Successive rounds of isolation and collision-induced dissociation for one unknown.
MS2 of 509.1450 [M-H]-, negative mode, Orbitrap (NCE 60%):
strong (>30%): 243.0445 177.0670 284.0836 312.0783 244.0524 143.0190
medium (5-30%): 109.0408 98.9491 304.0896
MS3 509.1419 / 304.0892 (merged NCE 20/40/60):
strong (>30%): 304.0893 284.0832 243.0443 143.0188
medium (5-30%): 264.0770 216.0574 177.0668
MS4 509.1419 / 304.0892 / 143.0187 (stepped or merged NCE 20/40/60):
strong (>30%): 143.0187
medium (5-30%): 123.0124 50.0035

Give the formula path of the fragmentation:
C26H20F3N4O4-, minus C8H9F2NO3 gives C18H11FN3O-, minus C9H9N2O gives C9H2FN-
1. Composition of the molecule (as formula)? C26H21F3N4O4
2. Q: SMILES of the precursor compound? O=C(Nc1cc(Oc2cc(F)c(NC(=O)C3(C(=O)Nc4ccc(F)cc4)CC3)cc2F)ccn1)C1CC1
3. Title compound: Altiratinib
